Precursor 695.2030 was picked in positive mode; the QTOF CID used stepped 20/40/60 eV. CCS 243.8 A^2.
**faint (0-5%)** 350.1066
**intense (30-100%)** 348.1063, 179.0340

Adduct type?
[2M+H]+
From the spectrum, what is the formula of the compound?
C15H16F3NO5
Structural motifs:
carboxylic acid; amide; benzene ring; morpholine; trifluoromethyl
Title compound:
2-{4-[2-methyl-6-(trifluoromethyl)morpholine-4-carbonyl]phenoxy}acetic acid
Canonical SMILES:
CC1CN(C(=O)c2ccc(OCC(=O)O)cc2)CC(C(F)(F)F)O1
